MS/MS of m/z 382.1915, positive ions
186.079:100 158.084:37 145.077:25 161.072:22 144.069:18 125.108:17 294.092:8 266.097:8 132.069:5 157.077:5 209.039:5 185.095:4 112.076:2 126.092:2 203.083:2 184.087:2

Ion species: [M+H]+
Which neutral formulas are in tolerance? C17H27N5O3S (+2.0 ppm), C14H23N9O4 (-8.1 ppm), C14H29Cl2N7O (+8.3 ppm), C14H28ClF4N3O2 (+9.5 ppm); 60 CHNOPSFCl formulas within 10 ppm
Molecular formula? C17H27N5O3S
Any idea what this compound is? N-(1-aminopropan-2-yl)-3-[5-(dimethylsulfamoyl)-1-methyl-1H-1,3-benzodiazol-2-yl]-N-methylpropanamide
Inferred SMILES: CC(CN)N(C)C(=O)CCc1nc2cc(S(=O)(=O)N(C)C)ccc2n1C
Instrument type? Bruker timsTOF Pro 2
Energy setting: 60 eV
CCS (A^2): 187.4
